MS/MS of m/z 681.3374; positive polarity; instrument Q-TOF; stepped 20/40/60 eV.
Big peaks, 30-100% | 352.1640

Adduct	[2M+Na]+
Formula	C18H23N3O3
Fragments	352.1640 C18H23N3NaO3+
